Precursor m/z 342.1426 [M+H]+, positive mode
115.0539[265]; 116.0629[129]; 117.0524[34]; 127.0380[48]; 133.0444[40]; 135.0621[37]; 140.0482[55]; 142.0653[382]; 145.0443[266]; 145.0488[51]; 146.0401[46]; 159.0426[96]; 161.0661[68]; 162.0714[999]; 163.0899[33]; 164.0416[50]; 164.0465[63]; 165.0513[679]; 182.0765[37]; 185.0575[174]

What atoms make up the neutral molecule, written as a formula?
C16H18F3N3O2
Assigned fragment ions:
165.0513 C10H7F2+, 162.0714 C10H9FN+, 142.0653 C10H8N+
Enter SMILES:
O=C(CNC(=O)NC1CC1)NC1CC1c1ccccc1C(F)(F)F
MS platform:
Bruker timsTOF Pro 2
Which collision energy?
60 eV
CCS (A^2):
256.0
